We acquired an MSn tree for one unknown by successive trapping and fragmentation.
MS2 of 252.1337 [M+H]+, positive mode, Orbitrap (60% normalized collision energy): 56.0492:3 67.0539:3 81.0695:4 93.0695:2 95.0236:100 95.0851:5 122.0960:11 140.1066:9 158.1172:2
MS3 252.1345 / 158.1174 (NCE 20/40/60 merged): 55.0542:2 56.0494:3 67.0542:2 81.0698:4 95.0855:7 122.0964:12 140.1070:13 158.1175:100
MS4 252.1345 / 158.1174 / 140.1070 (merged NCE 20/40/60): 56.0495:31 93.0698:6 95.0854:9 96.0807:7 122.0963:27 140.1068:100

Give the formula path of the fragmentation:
C12H18N3O3+, minus C4H2N2O gives C8H16NO2+, minus H2O gives C8H14NO+
- Formula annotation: C12H17N3O3
- Can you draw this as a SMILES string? O=C(O)CCC1CCN(C(=O)c2cn[nH]c2)CC1
